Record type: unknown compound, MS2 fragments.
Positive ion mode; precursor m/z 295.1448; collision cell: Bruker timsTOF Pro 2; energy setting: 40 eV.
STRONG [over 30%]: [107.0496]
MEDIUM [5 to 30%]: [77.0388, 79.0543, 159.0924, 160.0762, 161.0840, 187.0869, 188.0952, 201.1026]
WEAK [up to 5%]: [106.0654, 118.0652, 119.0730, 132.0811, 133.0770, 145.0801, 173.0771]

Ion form [M+H]+; neutral M computed as 295.1448 - 1.0073 = 294.1375.
Taking C18H18N2O2 from the 25 candidates at 10 ppm (+2.4 ppm error, RDBE 11).
So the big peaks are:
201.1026 C12H13N2O+, loss of C6H6O
188.0952 C11H12N2O+, loss of C7H7O
187.0869 C11H11N2O+, loss of C7H8O
159.0924 C10H11N2+, loss of C8H8O2
107.0496 C7H7O+, loss of C11H12N2O
79.0543 C6H7+, loss of C12H12N2O2
77.0388 C6H5+, loss of C12H14N2O2; phenyl
The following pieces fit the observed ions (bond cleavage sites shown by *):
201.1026 *CNc1ccc(C)c(-c2nc(C)co2)c1
188.0952 *Nc1ccc(C)c(-c2nc(C)co2)c1
187.0869 *Nc1ccc(C)c(-c2nc(C)co2)c1
107.0496 *Cc1cccc(O)c1
The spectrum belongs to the C18H18N2O2 compound c1(O)cccc(CNc2ccc(C)c(-c3nc(C)co3)c2)c1.
